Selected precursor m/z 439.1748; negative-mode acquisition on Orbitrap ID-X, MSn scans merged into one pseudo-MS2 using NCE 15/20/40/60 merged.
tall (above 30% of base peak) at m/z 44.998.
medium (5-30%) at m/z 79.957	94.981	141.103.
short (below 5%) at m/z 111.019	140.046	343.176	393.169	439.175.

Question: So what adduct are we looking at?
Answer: [M+HCOO]-
Question: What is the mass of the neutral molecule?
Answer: 394.1772
Question: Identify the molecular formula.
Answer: C19H27ClN4O3
Question: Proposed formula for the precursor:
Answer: C20H28ClN4O5-
Question: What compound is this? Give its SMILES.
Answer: COc1ccc(Cl)cc1N1CCC(NC(=O)N2CCC(CC(N)=O)CC2)C1
